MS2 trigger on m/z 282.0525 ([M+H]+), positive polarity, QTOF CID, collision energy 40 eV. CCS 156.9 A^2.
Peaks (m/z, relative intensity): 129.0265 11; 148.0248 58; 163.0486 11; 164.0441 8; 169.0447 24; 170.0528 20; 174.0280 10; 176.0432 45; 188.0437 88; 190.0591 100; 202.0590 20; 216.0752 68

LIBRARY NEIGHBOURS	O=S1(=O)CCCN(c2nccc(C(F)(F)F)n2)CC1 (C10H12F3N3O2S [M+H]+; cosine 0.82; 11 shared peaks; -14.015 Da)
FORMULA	C9H10F3N3O2S
FRAGMENTS	216.0752 C9H9F3N3+; 202.0590 C8H7F3N3+; 190.0591 C7H7F3N3+; 188.0437 C7H5F3N3+; 176.0432 C6H5F3N3+; 174.0280 C6H3F3N3+; 170.0528 C7H6F2N3+; 164.0441 C5H5F3N3+
RDBE	5
SMILES	O=S1(=O)CCN(c2nccc(C(F)(F)F)n2)CC1
